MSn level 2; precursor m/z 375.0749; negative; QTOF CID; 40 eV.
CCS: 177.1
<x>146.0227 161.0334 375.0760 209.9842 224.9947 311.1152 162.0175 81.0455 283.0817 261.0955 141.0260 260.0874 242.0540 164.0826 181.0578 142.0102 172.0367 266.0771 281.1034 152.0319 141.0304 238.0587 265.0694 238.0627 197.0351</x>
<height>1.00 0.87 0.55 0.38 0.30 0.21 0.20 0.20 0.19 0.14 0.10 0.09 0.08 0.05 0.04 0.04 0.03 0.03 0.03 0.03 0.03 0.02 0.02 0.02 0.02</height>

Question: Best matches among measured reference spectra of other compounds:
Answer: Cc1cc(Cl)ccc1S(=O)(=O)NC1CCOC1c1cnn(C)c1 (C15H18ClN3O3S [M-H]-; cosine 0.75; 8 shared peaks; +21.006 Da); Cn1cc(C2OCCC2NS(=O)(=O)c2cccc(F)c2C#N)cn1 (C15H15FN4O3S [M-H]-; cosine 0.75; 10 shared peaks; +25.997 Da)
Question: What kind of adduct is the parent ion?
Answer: [M-H]-
Question: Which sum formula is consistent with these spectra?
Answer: C14H15F3N4O3S
Question: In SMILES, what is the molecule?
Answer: C1(c2cnn(C)c2)OCCC1NS(=O)(=O)c1ccc(C(F)(F)F)nc1
Question: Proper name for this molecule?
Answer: N-[(2R,3S)-2-(1-methyl-1H-pyrazol-4-yl)oxolan-3-yl]-6-(trifluoromethyl)pyridine-3-sulfonamide
